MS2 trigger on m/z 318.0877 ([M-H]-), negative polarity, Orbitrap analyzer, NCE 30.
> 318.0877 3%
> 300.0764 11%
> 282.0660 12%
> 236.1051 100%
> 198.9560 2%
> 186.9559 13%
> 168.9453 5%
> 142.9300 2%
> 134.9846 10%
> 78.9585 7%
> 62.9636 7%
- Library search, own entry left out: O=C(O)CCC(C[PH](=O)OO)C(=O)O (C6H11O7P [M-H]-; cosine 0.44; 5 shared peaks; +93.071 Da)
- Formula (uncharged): C9H23NO7P2
- Ontology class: Bisphosphonates
- Which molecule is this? Ibandronic Acid
- What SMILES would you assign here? CCCCCN(C)CCC(O)(P(=O)(O)O)P(=O)(O)O
